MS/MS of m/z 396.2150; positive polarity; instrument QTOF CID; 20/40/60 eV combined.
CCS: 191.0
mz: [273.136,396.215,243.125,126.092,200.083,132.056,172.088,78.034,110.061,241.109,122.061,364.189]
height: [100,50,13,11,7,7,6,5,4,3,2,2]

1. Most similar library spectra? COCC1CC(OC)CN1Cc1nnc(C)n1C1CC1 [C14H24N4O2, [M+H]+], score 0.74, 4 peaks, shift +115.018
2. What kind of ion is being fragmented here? [M+H]+
3. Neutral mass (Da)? 395.2070
4. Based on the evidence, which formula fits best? C20H25N7O2
5. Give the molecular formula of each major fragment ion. 273.136 C14H17N4O2+, 243.125 C13H15N4O+, 126.092 C7H12NO+
6. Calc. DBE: 12
7. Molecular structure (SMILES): COC1(c2nc(-c3ccccn3)no2)CCN(Cc2nnc(C)n2C2CC2)CC1
